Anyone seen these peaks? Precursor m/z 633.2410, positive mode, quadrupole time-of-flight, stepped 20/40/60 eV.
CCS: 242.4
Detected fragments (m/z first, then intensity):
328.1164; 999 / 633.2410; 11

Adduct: [2M+Na]+
Formula: C16H19NO5
Precursor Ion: C32H38N2NaO10+
